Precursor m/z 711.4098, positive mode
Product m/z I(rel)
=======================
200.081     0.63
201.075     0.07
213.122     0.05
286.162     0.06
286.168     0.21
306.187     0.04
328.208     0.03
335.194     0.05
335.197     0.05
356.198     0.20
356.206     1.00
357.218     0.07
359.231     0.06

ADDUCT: [2M+H]+
FORMULA: C19H25N5O2
FRAGMENTS: 356.206 C19H26N5O2+; 286.168 C15H20N5O+; 201.075 C10H9N4O+; 200.081 C11H10N3O+
SMILES: CCc1nc(-c2ccc(C(=O)N3CCN(C(=O)C(C)C)CC3)cc2)n[nH]1
INSTRUMENT: Bruker timsTOF Pro 2
COLLISION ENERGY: 40 eV
CCS: 257.4
